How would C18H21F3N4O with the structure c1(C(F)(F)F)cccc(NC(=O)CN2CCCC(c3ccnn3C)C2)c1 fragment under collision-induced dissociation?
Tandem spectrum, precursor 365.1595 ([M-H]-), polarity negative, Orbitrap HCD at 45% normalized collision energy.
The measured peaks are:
S [above 30% of base peak]: 160.0373 [C7H5F3N-],217.0586
M [5-30%]: 229.0586,365.1588 [C18H20F3N4O-]
W [below 5%]: 135.0921 [C8H11N2-],200.0321
